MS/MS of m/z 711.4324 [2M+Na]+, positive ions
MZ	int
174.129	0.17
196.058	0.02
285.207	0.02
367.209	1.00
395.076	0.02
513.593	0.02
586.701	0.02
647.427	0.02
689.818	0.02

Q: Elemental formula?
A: C19H28N4O2
Q: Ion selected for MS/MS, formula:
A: C38H56N8NaO4+
Q: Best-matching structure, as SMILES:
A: CC(=O)NC1CCN(C(=O)NCc2ccccc2N2CCCCC2)C1
Q: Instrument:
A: Bruker timsTOF Pro 2
Q: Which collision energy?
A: 60 eV
Q: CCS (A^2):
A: 259.8
